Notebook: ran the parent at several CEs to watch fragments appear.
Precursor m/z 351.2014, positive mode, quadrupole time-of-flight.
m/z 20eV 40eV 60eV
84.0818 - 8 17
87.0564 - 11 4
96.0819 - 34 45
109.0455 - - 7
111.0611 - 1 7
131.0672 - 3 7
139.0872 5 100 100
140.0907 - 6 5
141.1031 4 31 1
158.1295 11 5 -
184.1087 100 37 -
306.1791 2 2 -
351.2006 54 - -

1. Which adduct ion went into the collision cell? [M+H]+
2. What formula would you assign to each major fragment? 184.1087 C8H14N3O2+; 158.1295 C7H16N3O+; 141.1031 C7H13N2O+; 96.0819 C6H10N+; 87.0564 C3H7N2O+; 84.0818 C5H10N+
3. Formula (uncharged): C15H25F3N4O2
4. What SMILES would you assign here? NC(=O)CN1CCC(NC(=O)NC2CCCC(C(F)(F)F)C2)CC1
